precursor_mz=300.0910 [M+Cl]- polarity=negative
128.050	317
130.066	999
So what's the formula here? C16H15N3O. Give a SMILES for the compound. Cc1ccncc1NC(=O)C(C)c1cccc(C#N)c1. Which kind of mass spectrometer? Orbitrap ID-X. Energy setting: NCE 60.
